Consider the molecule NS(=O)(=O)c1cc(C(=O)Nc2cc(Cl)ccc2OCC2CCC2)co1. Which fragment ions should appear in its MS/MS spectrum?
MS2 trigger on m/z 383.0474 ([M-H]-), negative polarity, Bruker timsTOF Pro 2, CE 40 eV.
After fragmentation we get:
79.9810  100 H2NO2S-; 167.9861  76 C7H3ClNO2-; 145.9909  61 C4H4NO3S-; 235.0043  61;
191.9867  37; 190.0073  30 C10H5ClNO-; 140.9986  21; 98.0248  20;
233.9931  19; 312.9693  11 C11H6ClN2O5S-; 143.9743  11 C4H2NO3S-; 218.0027  10 C11H5ClNO2-;
236.0123  10 C11H7ClNO3-; 81.0217  10; 232.9855  8; 313.9696  8
Collision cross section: 196.1
